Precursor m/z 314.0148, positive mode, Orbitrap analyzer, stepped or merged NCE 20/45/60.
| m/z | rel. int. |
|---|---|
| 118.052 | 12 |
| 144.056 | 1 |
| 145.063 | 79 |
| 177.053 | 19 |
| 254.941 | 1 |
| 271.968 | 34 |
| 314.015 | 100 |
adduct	[M+H]+
formula	C11H12IN3
smiles	C(C)(C)Nc1ncnc2ccc(I)cc12
